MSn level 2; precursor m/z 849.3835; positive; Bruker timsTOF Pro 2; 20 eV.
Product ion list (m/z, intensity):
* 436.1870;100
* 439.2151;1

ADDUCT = [2M+Na]+
FORMULA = C20H24FN7O2
